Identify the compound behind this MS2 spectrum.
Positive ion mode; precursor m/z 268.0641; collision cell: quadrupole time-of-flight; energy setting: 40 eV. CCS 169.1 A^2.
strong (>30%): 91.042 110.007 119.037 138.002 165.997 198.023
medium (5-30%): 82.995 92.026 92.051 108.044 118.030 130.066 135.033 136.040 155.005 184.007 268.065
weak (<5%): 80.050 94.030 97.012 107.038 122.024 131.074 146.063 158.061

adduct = [M+H-CH3OH]+
formula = C13H17NO5S
smiles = C1CCC(CS(=O)(=O)Nc2ccc(C(=O)OC)cc2)O1
